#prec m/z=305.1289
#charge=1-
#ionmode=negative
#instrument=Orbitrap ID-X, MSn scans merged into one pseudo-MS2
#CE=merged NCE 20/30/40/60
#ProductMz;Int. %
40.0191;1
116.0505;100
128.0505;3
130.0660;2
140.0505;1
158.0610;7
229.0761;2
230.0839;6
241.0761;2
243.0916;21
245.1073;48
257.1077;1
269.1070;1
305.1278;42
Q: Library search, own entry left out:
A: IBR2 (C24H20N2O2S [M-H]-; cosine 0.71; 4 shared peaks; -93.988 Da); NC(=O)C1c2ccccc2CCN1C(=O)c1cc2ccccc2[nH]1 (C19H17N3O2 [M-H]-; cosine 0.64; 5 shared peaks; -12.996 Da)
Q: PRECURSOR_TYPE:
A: [M-H]-
Q: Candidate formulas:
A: C14H18F4N2O (+2.1 ppm), C19H18N2O2 (-2.1 ppm), C12H23FN4S2 (+4.4 ppm); 15 CHNOPSFCl formulas within 5 ppm
Q: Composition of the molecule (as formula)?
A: C19H18N2O2
Q: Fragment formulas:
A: 245.1073 C17H13N2-; 243.0916 C17H11N2-; 116.0505 C8H6N-
Q: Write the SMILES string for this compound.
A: OCC(O)C(c1c[nH]c2ccccc12)c1c[nH]c2ccccc12
Q: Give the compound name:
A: Fusarindole B
